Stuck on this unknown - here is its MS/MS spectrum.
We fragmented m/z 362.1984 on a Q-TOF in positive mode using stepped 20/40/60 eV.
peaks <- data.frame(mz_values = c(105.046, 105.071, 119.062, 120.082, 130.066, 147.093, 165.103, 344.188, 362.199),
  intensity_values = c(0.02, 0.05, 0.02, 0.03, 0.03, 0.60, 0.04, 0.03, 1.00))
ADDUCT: [M+H]+
FORMULA: C21H23N5O
SMILES: O=C(Nc1ccnn1CCc1ccccc1)c1cc(N2CCCC2)ccn1
